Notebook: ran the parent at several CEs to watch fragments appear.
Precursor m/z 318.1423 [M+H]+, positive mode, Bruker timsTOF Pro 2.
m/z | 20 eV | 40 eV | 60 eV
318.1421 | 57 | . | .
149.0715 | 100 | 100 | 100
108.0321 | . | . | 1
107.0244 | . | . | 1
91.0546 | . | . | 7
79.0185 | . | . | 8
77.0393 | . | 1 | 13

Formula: C17H17F2N3O
Smiles: O=C(c1cc2n(n1)CCCC2)N1CCc2c(F)ccc(F)c2C1
